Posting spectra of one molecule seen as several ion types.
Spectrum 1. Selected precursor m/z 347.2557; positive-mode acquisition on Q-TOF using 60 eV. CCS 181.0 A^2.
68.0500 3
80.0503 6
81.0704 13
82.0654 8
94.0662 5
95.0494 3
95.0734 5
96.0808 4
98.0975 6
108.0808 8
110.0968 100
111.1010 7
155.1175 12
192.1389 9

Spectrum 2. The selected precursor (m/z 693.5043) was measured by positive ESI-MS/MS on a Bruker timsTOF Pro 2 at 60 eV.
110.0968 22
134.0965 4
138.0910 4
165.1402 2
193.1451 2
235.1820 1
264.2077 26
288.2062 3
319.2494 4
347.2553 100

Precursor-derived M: 346.2484 from 347.2557 as [M+H]+; 346.2485 from 693.5043 as [2M+H]+.
- What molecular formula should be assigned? C18H30N6O
- Can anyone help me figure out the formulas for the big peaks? from the [M+H]+ precursor, 192.1389 C12H18NO+; 155.1175 C8H15N2O+; 110.0968 C7H12N+; 108.0808 C7H10N+; 81.0704 C6H9+
- Resolved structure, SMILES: O=C(NC1CCC(C)N(Cc2cnnn2C)C1)C12CCCN(CC1)C2
